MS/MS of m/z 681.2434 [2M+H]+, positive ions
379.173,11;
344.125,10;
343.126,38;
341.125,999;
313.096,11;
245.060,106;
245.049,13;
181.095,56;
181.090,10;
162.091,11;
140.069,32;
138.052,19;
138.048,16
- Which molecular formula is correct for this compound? C12H19F3N4O2S
- The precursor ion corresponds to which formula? C24H39F6N8O4S2+
- Major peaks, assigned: 341.125 C12H20F3N4O2S+
- Rings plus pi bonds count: 4
- Structure, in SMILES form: Cc1nc(S(=O)(=O)N2CCCN(CC(F)(F)F)CC2)cn1C
- Which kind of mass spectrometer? Bruker timsTOF Pro 2
- CE: 20/40/60 eV combined
- Collision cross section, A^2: 237.2
